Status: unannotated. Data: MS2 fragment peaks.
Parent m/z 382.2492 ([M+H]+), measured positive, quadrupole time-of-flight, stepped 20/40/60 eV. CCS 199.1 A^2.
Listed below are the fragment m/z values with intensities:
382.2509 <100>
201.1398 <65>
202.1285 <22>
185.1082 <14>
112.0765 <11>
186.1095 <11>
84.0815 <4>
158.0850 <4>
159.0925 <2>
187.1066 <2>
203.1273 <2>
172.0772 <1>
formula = C23H31N3O2
smiles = CC(C)c1c(C)nc2ccccc2c1NC(=O)C1CCN(C(=O)C(C)C)CC1
